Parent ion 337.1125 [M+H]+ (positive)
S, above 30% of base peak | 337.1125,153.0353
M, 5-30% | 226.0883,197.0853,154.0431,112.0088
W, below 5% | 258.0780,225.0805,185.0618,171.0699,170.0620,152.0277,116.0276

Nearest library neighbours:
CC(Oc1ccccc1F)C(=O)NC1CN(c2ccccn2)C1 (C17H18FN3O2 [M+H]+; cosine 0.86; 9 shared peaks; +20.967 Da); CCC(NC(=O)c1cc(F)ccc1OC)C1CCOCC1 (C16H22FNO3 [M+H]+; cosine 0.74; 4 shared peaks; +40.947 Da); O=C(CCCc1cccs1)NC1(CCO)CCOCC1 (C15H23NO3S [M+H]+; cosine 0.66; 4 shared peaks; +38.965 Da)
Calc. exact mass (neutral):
336.1056
Elemental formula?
C15H17FN4O2S
PRECURSOR_FORMULA:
C15H18FN4O2S+
Formula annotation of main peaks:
197.0853 C8H13N4S+; 154.0431 C6H8N3S+; 153.0353 C8H6FO2+
What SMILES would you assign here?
Cc1nnc(N2CC(NC(=O)C(C)Oc3ccccc3F)C2)s1
MS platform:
Orbitrap ID-X
CE:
NCE 20
